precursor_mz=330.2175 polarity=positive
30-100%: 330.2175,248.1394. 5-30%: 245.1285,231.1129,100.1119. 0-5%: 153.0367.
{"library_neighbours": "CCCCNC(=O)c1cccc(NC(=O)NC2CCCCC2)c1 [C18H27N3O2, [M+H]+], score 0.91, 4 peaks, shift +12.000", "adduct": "[M+H]+", "formula": "C19H27N3O2", "fragments": "248.1394 C13H18N3O2+; 245.1285 C14H17N2O2+; 231.1129 C13H15N2O2+; 100.1119 C6H14N+", "smiles": "O=C(Nc1cccc(C(=O)N2CCCCC2)c1)NC1CCCCC1", "name": "N-cyclohexyl-N'-[3-(1-piperidinylcarbonyl)phenyl]urea", "instrument": "Orbitrap ID-X", "collision_energy": "NCE 20"}
